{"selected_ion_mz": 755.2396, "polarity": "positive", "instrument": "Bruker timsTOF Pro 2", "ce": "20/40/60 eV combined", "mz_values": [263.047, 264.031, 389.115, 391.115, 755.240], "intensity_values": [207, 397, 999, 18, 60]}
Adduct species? [2M+Na]+. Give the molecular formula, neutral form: C17H22N2O5S. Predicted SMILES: C1CCCC(NC(=O)c2cccc(N3CCCS3(=O)=O)c2)(C(=O)O)C1. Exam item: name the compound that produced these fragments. 1-[3-(1,1-dioxo-1lambda6,2-thiazolidin-2-yl)benzamido]cyclohexane-1-carboxylic acid.
